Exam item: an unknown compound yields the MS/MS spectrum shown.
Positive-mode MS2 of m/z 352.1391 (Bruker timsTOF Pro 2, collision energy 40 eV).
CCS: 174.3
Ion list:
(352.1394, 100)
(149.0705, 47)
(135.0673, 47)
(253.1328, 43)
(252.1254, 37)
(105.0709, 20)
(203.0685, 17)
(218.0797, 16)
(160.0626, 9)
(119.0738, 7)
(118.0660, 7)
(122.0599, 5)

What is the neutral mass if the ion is [M+H]+? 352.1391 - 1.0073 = 351.1318 Da.
Within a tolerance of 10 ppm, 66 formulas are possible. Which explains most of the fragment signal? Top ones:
C13H17F4N5O2 0.0 ppm, 100%
C12H18N9O2P -0.8 ppm, 100%
C16H16F3N5O +3.2 ppm, 100%
C18H17N5O3 -3.7 ppm, 100%
Fragment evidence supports C16H16F3N5O and C18H17N5O3 equally; accepted formula C16H16F3N5O at +3.2 ppm with RDBE 10.
Fragment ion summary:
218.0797 C10H11F3NO+, loss of C6H6N4
203.0685 C10H10F3O+, loss of C6H7N5
Structure: c1(C)nc2ccc(NCc3cccc(COCC(F)(F)F)c3)nn2n1 (C16H16F3N5O).
Isomers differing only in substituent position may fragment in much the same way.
